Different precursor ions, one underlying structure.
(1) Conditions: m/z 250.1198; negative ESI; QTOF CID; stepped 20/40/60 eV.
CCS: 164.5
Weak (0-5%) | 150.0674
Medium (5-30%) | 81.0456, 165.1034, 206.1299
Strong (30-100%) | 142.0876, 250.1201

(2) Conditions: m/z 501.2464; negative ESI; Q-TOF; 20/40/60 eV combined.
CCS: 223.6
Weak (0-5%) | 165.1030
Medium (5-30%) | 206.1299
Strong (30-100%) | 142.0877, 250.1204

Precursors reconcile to 251.1271 from 250.1198 as [M-H]-; 251.1268 from 501.2464 as [2M-H]-.
{"formula": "C12H17N3O3", "fragments": "from the [M-H]- precursor, 206.1299 C11H16N3O-; 165.1034 C9H13N2O-; 150.0674 C7H8N3O-; 142.0876 C7H12NO2-; 81.0456 C4H5N2-", "smiles": "n1cc(C(=O)N2CCC(C(=O)O)CC2C)c(C)[nH]1"}
